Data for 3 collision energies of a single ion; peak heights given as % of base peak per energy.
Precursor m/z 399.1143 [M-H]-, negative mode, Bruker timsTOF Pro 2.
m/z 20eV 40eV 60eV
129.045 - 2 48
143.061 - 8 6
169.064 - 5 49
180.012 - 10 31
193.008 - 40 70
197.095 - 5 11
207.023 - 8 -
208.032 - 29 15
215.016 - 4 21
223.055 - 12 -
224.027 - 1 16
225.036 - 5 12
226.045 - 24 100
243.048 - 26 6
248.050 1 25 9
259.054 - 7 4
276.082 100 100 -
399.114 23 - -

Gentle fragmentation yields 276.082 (C13H14N3O2S-) as the main ion, while stronger fragmentation makes 226.045 (C12H8N3S-) the main ion.
Elemental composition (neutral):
C19H20N4O4S
Elucidated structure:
CS(=O)(=O)c1ccc2ncnc(N3CCCC3C(=O)NCc3ccco3)c2c1
What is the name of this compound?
N-[(furan-2-yl)methyl]-1-(6-methanesulfonylquinazolin-4-yl)pyrrolidine-2-carboxamide
